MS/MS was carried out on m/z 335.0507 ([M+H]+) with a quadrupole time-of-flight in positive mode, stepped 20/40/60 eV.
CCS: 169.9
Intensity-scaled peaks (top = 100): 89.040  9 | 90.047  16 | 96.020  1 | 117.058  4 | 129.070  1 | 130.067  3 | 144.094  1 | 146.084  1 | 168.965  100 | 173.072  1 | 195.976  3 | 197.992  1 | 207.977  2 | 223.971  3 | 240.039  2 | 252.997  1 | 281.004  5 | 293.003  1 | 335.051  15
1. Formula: C14H15BrN4O
2. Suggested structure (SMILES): O=C(c1c[nH]nn1)N(Cc1cccc(Br)c1)CC1CC1
